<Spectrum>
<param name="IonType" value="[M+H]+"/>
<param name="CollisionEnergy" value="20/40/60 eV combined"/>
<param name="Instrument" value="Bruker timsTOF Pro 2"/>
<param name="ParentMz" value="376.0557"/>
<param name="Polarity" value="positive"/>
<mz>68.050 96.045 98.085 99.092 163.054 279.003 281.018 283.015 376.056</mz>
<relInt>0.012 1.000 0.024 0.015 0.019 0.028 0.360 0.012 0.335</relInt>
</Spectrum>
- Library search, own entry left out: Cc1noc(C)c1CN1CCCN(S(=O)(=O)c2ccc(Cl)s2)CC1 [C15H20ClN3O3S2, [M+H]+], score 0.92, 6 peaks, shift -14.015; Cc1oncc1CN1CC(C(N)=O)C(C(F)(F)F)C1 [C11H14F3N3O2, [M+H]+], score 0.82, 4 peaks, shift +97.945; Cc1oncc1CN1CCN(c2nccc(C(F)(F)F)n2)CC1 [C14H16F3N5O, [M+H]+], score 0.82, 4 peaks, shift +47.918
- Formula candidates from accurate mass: C14H18ClN3O3S2 (+1.6 ppm), C11H18FNO8S2 (+7.0 ppm), C25H10FNS (-9.0 ppm), C14H15FNO8P (-9.4 ppm); 172 CHNOPSFCl formulas within 10 ppm
- What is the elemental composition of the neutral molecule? C14H18ClN3O3S2
- Major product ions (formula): 281.018 C9H14ClN2O2S2+; 96.045 C5H6NO+
- Compound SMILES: Cc1ncc(CN2CCCN(S(=O)(=O)c3ccc(Cl)s3)CC2)o1
- Assigned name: 1-[(5-chlorothiophen-2-yl)sulfonyl]-4-[(2-methyl-1,3-oxazol-5-yl)methyl]-1,4-diazepane
